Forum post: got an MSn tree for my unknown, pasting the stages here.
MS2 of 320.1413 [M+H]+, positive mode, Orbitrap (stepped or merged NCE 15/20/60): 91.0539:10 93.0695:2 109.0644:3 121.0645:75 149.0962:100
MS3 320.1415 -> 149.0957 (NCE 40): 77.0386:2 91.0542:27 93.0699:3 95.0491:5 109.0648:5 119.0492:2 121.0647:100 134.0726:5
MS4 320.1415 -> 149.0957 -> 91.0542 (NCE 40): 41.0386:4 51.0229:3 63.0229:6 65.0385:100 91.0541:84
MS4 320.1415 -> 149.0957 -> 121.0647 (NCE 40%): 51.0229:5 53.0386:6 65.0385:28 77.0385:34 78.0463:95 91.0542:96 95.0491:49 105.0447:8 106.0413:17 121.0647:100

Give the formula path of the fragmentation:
C18H23ClNO2+ -(C8H10ClNO)-> C10H13O+ -(C3H6O)-> C7H7+
C18H23ClNO2+ -(C8H10ClNO)-> C10H13O+ -(C2H4)-> C8H9O+
Composition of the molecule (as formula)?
C18H22ClNO2
Enter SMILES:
CCC(NCC(O)c1ccc(Cl)cc1)c1ccc(OC)cc1
